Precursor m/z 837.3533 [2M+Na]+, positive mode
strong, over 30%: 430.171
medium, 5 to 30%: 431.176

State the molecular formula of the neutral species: C21H24F3N3O2. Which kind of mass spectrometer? Bruker timsTOF Pro 2. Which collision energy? 40 eV. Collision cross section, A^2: 279.4.
